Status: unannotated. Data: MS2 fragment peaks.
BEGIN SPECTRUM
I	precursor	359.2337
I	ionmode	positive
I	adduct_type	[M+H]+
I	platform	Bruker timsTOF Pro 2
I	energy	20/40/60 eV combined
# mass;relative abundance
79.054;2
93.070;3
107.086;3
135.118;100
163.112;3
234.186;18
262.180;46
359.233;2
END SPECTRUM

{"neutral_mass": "358.2256", "precursor_ion": "C21H31N2O3+", "formula": "C21H30N2O3", "rdbe": "8", "groups": "amide, furan", "smiles": "CC(C)C(NC(=O)C12CC3CC(CC(C3)C1)C2)C(=O)NCc1ccoc1", "name": "2-[(adamantan-1-yl)formamido]-N-[(furan-3-yl)methyl]-3-methylbutanamide"}
